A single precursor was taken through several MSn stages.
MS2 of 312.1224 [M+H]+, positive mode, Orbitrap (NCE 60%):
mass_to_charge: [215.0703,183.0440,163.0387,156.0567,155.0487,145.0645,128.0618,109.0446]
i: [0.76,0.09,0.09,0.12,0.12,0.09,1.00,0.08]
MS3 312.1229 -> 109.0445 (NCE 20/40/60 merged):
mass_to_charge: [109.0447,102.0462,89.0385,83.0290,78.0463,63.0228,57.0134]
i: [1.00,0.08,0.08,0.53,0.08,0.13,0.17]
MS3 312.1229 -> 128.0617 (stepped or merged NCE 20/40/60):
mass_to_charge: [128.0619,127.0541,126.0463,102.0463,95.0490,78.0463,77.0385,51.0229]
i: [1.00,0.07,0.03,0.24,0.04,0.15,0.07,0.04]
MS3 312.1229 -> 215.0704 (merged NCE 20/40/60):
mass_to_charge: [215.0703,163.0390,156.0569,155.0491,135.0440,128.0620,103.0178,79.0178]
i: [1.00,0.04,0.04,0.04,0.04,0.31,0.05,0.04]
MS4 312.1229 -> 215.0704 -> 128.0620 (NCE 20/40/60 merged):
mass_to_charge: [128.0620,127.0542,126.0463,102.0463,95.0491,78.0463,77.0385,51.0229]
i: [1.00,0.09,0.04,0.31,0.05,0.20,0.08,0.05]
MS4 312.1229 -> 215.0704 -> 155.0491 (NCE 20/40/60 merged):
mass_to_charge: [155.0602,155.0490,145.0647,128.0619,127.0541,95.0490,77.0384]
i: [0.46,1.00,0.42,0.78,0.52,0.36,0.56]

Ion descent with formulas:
C18H18NO4+ -(C8H10NO4)-> C10H8+
C18H18NO4+ -(C5H7NO)-> C13H11O3+ -(C3H3O3)-> C10H8+
C18H18NO4+ -(C5H7NO)-> C13H11O3+ -(C2H4O2)-> C11H7O+
1. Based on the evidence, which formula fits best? C18H17NO4
2. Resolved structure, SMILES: COC(=O)c1ccc(-c2ccc(CNCc3ccco3)o2)cc1
